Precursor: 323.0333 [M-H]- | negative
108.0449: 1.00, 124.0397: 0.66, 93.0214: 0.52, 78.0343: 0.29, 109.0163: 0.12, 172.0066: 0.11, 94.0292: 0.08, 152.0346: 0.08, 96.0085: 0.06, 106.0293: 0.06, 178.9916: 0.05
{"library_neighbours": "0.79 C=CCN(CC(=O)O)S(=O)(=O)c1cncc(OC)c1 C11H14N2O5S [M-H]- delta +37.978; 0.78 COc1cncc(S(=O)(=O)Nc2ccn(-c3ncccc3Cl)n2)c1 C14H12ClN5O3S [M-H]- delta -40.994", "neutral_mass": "324.0416", "candidate_formulas": "C7H10F5N4O3P (-1.5 ppm), C12H14ClFO7 (-2.0 ppm), C15H9N4O3P (-2.0 ppm), C12H15F2O4PS (+2.8 ppm), C13H12N2O6S (-3.2 ppm); 55 CHNOPSFCl formulas within 5 ppm", "formula": "C13H12N2O6S", "smiles": "COc1cncc(S(=O)(=O)Nc2ccc(C(=O)O)cc2O)c1", "instrument": "Orbitrap ID-X", "collision_energy": "NCE 60"}
